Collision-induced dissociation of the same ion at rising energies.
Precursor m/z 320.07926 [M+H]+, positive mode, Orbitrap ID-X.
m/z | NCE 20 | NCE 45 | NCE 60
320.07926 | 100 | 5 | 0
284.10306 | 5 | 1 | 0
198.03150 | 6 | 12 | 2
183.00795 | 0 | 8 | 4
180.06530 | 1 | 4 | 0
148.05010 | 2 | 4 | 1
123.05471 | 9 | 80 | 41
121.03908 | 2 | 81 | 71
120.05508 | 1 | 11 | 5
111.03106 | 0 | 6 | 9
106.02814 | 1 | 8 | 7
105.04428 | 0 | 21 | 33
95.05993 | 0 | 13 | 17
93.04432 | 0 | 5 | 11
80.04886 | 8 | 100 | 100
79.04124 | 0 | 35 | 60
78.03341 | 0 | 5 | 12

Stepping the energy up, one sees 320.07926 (C15H15ClN3O3+) lose its lead to 80.04886 (C5H6N+).
- From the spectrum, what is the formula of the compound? C15H14ClN3O3
- Give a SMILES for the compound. COc1cc(Cl)c(C=NNC(=O)c2ccncc2)cc1OC
